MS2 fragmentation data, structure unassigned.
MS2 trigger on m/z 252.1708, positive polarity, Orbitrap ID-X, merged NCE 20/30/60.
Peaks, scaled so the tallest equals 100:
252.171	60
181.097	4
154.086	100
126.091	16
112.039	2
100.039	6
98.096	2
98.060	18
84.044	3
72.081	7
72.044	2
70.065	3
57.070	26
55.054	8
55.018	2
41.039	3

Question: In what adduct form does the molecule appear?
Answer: [M+H]+
Question: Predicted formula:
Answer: C13H21N3O2
Question: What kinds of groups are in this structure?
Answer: amide, pyrrolidine
Question: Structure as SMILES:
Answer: CC(C)(C)c1noc(CCC(=O)N2CCCC2)n1
